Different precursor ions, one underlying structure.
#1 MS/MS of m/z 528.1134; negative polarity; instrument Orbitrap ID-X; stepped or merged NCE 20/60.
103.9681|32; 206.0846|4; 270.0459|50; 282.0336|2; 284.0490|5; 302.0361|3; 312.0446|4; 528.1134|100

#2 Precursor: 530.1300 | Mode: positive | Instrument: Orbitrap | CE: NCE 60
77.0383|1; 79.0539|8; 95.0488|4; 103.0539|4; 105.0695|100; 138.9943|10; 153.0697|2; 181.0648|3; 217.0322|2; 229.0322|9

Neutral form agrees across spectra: 529.1207 from 528.1134 as [M-H]-; 529.1227 from 530.1300 as [M+H]+.
- What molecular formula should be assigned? C29H24ClN3O3S
- Write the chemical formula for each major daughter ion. from the [M-H]- precursor, 312.0446 C15H10N3O3S-, 103.9681 CN2O2S-
- Assigned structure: Cc1ccc(CN(Cc2ccc(-c3ccccc3S(=O)(=O)NC#N)cc2)C(=O)c2ccccc2Cl)cc1
